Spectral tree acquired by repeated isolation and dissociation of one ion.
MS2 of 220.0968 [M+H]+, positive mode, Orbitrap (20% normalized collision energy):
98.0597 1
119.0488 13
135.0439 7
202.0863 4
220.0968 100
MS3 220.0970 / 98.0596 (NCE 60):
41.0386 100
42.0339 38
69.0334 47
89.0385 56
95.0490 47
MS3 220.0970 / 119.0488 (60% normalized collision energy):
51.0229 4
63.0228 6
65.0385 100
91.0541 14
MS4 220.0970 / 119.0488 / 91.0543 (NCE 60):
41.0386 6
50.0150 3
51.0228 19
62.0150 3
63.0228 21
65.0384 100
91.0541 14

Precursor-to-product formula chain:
C12H14NO3+, minus C7H6O2 gives C5H8NO+
C12H14NO3+, minus C4H7NO2 gives C8H7O+, minus CO gives C7H7+
Q: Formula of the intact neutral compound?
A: C12H13NO3
Q: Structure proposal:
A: O=C(O)c1cccc(CN2CCCC2=O)c1
